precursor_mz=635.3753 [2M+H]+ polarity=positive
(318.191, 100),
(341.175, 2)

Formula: C14H22F3N5
Fragments: 318.191 C14H23F3N5+
Instrument: Bruker timsTOF Pro 2
Collision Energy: 20 eV
